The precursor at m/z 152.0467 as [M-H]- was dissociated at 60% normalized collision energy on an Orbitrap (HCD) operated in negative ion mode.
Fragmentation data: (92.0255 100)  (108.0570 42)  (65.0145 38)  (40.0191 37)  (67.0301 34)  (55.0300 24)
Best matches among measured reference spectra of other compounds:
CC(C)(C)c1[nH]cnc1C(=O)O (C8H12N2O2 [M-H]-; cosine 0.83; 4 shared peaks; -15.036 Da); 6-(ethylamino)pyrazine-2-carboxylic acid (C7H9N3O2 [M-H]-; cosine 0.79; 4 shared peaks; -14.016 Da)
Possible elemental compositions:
C6H7N3O2 (+1.0 ppm)
Elemental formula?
C6H7N3O2
Losses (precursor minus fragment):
CO2 (carbon dioxide) to 108.0570
Putative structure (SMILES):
CNc1cnc(C(=O)O)cn1
